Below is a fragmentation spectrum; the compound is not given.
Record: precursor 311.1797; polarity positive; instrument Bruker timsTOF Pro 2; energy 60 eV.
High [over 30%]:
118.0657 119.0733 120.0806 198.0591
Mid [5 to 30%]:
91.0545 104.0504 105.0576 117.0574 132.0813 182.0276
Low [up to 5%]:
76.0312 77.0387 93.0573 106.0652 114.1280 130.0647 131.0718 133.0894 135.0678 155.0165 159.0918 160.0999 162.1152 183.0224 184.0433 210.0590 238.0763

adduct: [M+H]+
formula: C16H26N2O2S
smiles: CC(C)CCN1CCN(c2ccc(S(C)(=O)=O)cc2)CC1
